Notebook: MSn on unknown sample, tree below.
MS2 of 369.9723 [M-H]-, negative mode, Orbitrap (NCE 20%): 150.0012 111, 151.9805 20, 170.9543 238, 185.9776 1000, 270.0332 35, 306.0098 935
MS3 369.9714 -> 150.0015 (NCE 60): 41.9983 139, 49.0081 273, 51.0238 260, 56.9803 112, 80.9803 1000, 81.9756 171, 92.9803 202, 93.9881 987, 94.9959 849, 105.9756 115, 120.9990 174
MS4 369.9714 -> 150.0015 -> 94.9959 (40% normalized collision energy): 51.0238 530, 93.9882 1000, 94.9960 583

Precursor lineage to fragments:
C13H9ClN3O4S2- -(C6H5ClN2O3S)-> C7H4NOS- -(C2HNO)-> C5H3S-
Give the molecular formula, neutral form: C13H10ClN3O4S2
Class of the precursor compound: Carboxylic acids and derivatives / Amino acids, peptides, and analogues
Annotation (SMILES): CN1C(C(=O)Nc2ccccn2)=C(O)c2sc(Cl)cc2S1(=O)=O
What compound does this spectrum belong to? Lornoxicam
